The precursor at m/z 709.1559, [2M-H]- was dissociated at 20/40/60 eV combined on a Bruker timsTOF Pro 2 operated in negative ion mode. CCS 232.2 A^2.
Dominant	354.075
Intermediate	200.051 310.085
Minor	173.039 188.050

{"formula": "C12H16F3N3O4S", "fragments": "188.050 C6H10N3O2S-", "smiles": "Cc1nn(C)c(C)c1S(=O)(=O)N1CC(C(=O)O)C(C(F)(F)F)C1", "name": "(3S,4S)-4-(trifluoromethyl)-1-[(1,3,5-trimethyl-1H-pyrazol-4-yl)sulfonyl]pyrrolidine-3-carboxylic acid"}
